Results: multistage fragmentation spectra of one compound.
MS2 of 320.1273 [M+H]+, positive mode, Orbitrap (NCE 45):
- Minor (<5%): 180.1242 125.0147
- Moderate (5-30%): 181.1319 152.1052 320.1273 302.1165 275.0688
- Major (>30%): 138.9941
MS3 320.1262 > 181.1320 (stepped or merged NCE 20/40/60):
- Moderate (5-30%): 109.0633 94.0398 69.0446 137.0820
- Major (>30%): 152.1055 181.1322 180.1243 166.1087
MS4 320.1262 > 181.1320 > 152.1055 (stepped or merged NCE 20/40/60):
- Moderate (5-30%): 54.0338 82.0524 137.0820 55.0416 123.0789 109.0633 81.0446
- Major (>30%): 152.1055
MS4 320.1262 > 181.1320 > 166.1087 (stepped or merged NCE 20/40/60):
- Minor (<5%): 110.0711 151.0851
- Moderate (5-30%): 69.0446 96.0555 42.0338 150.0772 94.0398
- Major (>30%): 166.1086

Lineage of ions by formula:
C15H19ClN5O+ -(C7H4ClO)-> C8H15N5+ -(CH3N)-> C7H12N4+
C15H19ClN5O+ -(C7H4ClO)-> C8H15N5+ -(CH3)-> C7H12N5+
Q: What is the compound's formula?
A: C15H18ClN5O
Q: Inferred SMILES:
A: n1cc(NC(=O)c2ccccc2Cl)c(N(C)C)nc1N(C)C
